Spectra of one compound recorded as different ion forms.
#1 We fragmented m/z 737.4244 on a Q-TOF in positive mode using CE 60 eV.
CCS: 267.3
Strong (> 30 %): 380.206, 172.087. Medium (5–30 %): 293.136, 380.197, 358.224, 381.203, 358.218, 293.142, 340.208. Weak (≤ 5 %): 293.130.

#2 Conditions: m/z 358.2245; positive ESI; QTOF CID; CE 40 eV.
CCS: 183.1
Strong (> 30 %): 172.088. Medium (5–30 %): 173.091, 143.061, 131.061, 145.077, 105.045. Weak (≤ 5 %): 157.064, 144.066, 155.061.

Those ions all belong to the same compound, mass 357.2176 from 737.4244 as [2M+Na]+; 357.2172 from 358.2245 as [M+H]+.
formula: C19H27N5O2
fragments: from the [M+H]+ precursor, 172.088 C10H10N3+, 145.077 C9H9N2+, 143.061 C9H7N2+, 131.061 C8H7N2+, 105.045 C6H5N2+
smiles: CN(C)C(=O)CC1(O)CCCN(Cc2cn(C)nc2-c2cccnc2)C1
name: 2-(3-hydroxy-1-{[1-methyl-3-(pyridin-3-yl)-1H-pyrazol-4-yl]methyl}piperidin-3-yl)-N,N-dimethylacetamide
